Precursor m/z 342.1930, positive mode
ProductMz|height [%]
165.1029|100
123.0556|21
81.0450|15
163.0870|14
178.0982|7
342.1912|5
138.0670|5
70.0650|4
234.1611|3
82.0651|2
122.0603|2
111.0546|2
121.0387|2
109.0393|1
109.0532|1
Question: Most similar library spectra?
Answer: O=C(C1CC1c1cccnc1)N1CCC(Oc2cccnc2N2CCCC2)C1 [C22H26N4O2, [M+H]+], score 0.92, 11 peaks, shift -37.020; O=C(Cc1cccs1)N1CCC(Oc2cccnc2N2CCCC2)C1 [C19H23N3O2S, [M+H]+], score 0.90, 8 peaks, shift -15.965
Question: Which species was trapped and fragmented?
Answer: [M+H]+
Question: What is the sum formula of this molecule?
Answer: C18H23N5O2
Question: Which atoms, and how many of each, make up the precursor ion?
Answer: C18H24N5O2+
Question: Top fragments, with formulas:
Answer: 178.0982 C9H12N3O+; 165.1029 C9H13N2O+; 163.0870 C9H11N2O+; 123.0556 C6H7N2O+; 81.0450 C4H5N2+
Question: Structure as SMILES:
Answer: O=C(Cn1cccn1)N1CCC(Oc2cccnc2N2CCCC2)C1
Question: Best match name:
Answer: 2-(1H-pyrazol-1-yl)-1-(3-{[2-(pyrrolidin-1-yl)pyridin-3-yl]oxy}pyrrolidin-1-yl)ethan-1-one
Question: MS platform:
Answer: Bruker timsTOF Pro 2
Question: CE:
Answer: 40 eV
Question: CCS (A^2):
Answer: 169.2
